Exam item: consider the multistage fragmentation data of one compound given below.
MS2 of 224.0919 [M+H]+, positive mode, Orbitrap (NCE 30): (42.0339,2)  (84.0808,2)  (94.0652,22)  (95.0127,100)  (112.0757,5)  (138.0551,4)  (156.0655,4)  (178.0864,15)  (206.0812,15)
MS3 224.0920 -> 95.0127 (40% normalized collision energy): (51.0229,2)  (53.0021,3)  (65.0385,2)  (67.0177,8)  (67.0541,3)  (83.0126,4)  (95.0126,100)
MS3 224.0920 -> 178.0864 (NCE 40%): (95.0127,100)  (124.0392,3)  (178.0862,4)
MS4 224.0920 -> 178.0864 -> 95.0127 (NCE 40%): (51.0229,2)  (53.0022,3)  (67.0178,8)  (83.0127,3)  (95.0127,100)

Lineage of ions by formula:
C11H14NO4+ -(C6H11NO2)-> C5H3O2+
C11H14NO4+ -(CH2O2)-> C10H12NO2+ -(C5H9N)-> C5H3O2+
{"formula": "C11H13NO4", "smiles": "c1(C(=O)N2CCCC(C(=O)O)C2)ccco1"}
